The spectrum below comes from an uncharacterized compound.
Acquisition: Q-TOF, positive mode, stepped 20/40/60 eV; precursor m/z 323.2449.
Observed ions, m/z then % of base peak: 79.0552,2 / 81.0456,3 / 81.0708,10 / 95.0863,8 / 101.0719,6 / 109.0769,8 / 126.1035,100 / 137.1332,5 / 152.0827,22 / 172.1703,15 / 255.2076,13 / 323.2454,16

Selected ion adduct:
[M+H]+
Composition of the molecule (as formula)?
C17H30N4O2
Putative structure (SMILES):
CC(C)C(NC(=O)NC(C)Cn1cccn1)C1(CO)CCCC1
